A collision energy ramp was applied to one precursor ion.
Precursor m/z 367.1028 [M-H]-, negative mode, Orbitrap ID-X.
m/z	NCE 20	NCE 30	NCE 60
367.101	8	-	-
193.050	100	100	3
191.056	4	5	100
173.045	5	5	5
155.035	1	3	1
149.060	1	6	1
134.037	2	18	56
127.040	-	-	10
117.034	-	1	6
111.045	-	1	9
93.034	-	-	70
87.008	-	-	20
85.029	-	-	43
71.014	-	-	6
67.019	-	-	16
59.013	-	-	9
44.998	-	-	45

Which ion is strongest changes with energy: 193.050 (C10H9O4-) at the low end, 191.056 (C7H11O6-) at the high end.
- Main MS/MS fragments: 193.050 C10H9O4-, 191.056 C7H11O6-, 134.037 C8H6O2-, 93.034 C6H5O-, 87.008 C3H3O3-, 85.029 C4H5O2-, 67.019 C4H3O-, 44.998 CHO2-
- What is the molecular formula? C17H20O9
- Deduced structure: COc1cc(C=CC(=O)OC2CC(O)(C(=O)O)CC(O)C2O)ccc1O
- Source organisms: Coffea canephora, Artemisia annua, Prunus cerasus, Prunus avium and 18 more
